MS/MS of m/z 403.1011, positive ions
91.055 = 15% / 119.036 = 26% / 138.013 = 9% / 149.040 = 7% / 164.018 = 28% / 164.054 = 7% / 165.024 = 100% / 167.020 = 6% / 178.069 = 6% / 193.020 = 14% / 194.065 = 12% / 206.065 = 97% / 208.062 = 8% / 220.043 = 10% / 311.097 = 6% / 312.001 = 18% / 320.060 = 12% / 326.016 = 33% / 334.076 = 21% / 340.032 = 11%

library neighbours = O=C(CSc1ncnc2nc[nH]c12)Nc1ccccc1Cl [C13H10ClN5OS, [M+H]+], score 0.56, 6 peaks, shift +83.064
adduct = [M+H]+
formula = C17H18N6O2S2
fragments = 326.016 C14H8N5OS2+; 206.065 C11H12NOS+; 165.024 C6H5N4S+; 164.018 C8H6NOS+; 119.036 C5H3N4+
smiles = CC1CCc2c(sc(NC(=O)CSc3ncnc4[nH]cnc34)c2C(N)=O)C1
instrument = Bruker timsTOF Pro 2
collision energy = 60 eV
ccs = 199.2
